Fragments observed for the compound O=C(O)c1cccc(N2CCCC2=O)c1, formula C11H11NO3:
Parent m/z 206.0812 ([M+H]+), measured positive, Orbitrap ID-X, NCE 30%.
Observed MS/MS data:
MZ,rel_int,annotation
117.070,0.03,C9H9+
160.075,0.23,C10H10NO+
178.086,0.26,C10H12NO2+
188.070,1.00,C11H10NO2+
206.081,0.04,C11H12NO3+
